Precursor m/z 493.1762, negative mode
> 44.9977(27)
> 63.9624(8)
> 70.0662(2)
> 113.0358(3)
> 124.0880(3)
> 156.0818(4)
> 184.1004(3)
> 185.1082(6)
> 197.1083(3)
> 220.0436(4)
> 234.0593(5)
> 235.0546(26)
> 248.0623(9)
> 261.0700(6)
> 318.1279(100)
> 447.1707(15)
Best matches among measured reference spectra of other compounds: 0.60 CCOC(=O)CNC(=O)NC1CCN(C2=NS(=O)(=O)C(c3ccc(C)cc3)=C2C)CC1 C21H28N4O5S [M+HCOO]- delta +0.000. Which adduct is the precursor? [M+HCOO]-. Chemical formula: C21H28N4O5S. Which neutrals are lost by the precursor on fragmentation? CH2O2 (formic acid from the adduct) to 447.1707. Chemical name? METHYL N-({4-[4-METHYL-5-(4-METHYLPHENYL)-1,1-DIOXIDO-3-ISOTHIAZOLYL]-1,4-DIAZEPAN-1-YL}CARBONYL)ALANINATE. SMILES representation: COC(=O)C(C)NC(=O)N1CCCN(C2=NS(=O)(=O)C(c3ccc(C)cc3)=C2C)CC1. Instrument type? Orbitrap ID-X, MSn scans merged into one pseudo-MS2. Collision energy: stepped or merged NCE 15/20/40/60.
